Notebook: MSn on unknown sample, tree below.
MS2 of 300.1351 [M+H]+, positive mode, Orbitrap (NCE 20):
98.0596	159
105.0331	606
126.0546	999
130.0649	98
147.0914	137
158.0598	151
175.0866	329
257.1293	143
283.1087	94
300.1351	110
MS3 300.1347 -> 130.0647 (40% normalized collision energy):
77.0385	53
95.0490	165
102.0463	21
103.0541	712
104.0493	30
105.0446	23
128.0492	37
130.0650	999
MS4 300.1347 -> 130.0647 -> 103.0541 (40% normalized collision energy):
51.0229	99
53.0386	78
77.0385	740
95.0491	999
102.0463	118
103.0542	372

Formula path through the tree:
C16H18N3O3+ -(C7H10N2O3)-> C9H8N+ -(CHN)-> C8H7+
formula: C16H17N3O3
smiles: Cc1noc(-c2ccccc2)c1NC(=O)C1CCNC(=O)C1
